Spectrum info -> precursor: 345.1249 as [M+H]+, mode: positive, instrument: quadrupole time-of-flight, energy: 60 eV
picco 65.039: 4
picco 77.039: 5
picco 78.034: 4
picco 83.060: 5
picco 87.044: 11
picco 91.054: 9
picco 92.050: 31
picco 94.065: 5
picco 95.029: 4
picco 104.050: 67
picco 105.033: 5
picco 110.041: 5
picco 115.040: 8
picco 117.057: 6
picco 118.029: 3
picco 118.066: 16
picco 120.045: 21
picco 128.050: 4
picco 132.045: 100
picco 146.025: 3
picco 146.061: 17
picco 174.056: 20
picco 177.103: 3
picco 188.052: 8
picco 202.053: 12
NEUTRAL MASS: 344.1172
FORMULA: C18H17FN2O4
PRECURSOR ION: C18H18FN2O4+
FRAGMENTS: 146.061 C9H8NO+; 120.045 C7H6NO+; 118.066 C8H8N+; 117.057 C8H7N+; 115.040 C5H7O3+; 104.050 C7H6N+; 92.050 C6H6N+; 87.044 C4H7O2+
RDBE: 11
SMILES: COC(=O)CCC(=O)Nc1cccc(C(=O)Nc2cccc(F)c2)c1
